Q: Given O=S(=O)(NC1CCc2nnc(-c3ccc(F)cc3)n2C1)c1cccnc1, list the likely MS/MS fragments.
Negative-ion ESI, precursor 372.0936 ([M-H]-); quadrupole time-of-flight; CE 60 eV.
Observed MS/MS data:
mz = [77.966, 78.035, 79.981, 93.046, 94.030, 141.997, 157.008, 176.063]
relInt = [7, 38, 11, 100, 7, 11, 65, 34]
CCS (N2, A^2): 184.8
